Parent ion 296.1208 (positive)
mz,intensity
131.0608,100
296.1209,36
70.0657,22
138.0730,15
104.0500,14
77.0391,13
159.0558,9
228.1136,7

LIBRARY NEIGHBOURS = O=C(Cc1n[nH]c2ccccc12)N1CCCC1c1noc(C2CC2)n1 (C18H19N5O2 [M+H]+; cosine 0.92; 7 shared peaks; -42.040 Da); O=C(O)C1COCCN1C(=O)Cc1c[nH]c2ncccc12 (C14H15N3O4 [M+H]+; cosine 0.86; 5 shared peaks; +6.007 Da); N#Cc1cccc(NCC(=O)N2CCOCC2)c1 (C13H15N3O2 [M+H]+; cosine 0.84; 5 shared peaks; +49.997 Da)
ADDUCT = [M+H]+
CANDIDATE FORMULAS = C14H15F2N3O2 (+1.0 ppm), C11H19ClF5N (+3.1 ppm), C12H20F2NO3P (-4.6 ppm); 28 CHNOPSFCl formulas within 10 ppm
FORMULA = C14H15F2N3O2
DIAGNOSTIC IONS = 77.0391 = phenyl, 70.0657 = pyrrolinium (proline/pyrrolidine immonium)
SMILES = O=C(Cc1n[nH]c2ccccc12)N1CCC(OC(F)F)C1
INSTRUMENT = Bruker timsTOF Pro 2
COLLISION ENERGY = 20/40/60 eV combined
CCS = 166.7
